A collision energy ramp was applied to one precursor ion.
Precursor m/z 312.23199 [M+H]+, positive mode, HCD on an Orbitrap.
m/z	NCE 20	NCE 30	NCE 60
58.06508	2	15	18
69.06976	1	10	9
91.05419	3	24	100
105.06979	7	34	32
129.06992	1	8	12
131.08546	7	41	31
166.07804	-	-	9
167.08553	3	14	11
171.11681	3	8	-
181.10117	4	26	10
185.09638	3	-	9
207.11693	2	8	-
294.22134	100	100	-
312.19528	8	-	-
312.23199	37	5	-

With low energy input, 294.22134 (C21H28N+) is the prominent product ion; with high energy input, 91.05419 (C7H7+) is.
1. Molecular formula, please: C21H29NO
2. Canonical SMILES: CN(C)CCCC(C)(O)C(Cc1ccccc1)c1ccccc1
